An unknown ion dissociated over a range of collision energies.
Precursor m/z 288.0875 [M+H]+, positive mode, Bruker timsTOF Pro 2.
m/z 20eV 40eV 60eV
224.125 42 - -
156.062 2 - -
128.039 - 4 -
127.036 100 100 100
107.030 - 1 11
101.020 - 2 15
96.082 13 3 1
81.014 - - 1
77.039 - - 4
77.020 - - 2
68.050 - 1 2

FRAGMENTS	127.036 C7H5F2+; 107.030 C7H4F+; 96.082 C6H10N+
FORMULA	C13H15F2NO2S
SMILES	O=S(=O)(Cc1c(F)cccc1F)N1CC2CCC1C2
NAME	2-[(2,6-difluorophenyl)methanesulfonyl]-2-azabicyclo[2.2.1]heptane
